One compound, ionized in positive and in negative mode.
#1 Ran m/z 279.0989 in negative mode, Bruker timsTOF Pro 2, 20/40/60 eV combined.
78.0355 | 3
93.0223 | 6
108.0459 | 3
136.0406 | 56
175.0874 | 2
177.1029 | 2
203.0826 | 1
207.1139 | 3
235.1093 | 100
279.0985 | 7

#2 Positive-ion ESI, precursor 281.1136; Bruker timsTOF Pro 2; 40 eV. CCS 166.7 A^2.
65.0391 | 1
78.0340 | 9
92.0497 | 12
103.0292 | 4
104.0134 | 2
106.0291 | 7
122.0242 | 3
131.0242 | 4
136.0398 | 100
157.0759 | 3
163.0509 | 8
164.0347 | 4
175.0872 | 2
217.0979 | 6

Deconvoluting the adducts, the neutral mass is 280.1062 from 279.0989 as [M-H]-; 280.1063 from 281.1136 as [M+H]+.
{"formula": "C13H16N2O5", "fragments": "from the [M+H]+ precursor, 163.0509 C8H7N2O2+, 136.0398 C7H6NO2+, 106.0291 C6H4NO+, 92.0497 C6H6N+, 78.0340 C5H4N+", "smiles": "CCCC(NC(=O)c1cccc(C(=O)OC)n1)C(=O)O", "name": "2-{[6-(methoxycarbonyl)pyridin-2-yl]formamido}pentanoic acid"}
